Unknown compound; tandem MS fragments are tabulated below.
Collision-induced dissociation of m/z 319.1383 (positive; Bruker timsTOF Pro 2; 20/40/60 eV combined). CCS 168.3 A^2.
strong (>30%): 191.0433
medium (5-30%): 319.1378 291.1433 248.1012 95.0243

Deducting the [M+H]+ adduct from the precursor gives 319.1383 - 1.0073 = 318.1310 Da.
Accurate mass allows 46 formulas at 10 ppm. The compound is C13H17F3N4O2 (+2.1 ppm, 6 rings plus double bonds).
Fragment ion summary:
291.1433 C12H18F3N4O+, loss of carbon monoxide (CO)
248.1012 C10H13F3N3O+, loss of C3H5NO
191.0433 C7H6F3N2O+, loss of C6H12N2O
95.0243 C4H3N2O+, loss of C9H15F3N2O
The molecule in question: (3S)-3-methyl-4-[1-(3,3,3-trifluoropropyl)-1H-pyrazole-4-carbonyl]-1,4-diazepan-2-one (C13H17F3N4O2), SMILES CC1C(=O)NCCCN1C(=O)c1cnn(CCC(F)(F)F)c1.
